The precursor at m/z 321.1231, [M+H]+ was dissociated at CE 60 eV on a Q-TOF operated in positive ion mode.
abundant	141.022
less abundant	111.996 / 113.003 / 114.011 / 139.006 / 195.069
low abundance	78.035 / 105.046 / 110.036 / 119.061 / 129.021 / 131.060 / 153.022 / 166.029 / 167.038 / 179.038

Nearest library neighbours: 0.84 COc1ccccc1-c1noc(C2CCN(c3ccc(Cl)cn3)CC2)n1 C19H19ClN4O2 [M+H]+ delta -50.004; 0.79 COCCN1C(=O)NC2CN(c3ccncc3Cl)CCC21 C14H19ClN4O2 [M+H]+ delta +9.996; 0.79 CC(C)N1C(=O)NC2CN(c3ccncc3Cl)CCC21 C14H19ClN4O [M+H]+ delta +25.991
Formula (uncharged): C14H17ClN6O
Fragment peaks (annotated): 195.069 C10H12ClN2+; 167.038 C8H8ClN2+; 153.022 C7H6ClN2+; 141.022 C6H6ClN2+; 139.006 C6H4ClN2+; 114.011 C5H5ClN+; 111.996 C5H3ClN+; 78.035 C5H4N+
Please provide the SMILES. NC(=O)c1ncn(C2CCN(c3ccncc3Cl)CC2)c1N
Name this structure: 5-amino-1-[1-(3-chloropyridin-4-yl)piperidin-4-yl]-1H-imidazole-4-carboxamide
